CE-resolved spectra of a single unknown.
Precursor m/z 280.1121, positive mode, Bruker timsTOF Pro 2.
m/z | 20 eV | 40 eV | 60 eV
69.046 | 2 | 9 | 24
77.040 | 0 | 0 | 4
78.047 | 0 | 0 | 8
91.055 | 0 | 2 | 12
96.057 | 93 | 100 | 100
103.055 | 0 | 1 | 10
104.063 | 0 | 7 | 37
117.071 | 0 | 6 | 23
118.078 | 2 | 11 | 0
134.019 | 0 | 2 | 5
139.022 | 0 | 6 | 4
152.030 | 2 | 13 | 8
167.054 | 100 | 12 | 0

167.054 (C9H11OS+) is most intense at low collision energy but is overtaken by 96.057 (C4H6N3+) at high collision energy.
{"adduct": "[M+H]+", "fragments": "167.054 C9H11OS+; 118.078 C9H10+; 117.071 C9H9+; 104.063 C8H8+; 96.057 C4H6N3+; 91.055 C7H7+", "formula": "C13H17N3O2S", "smiles": "CC(C)c1ccc(S(=O)(=O)Cc2cnn(C)n2)cc1", "name": "2-methyl-4-{[4-(propan-2-yl)benzenesulfonyl]methyl}-2H-1,2,3-triazole"}
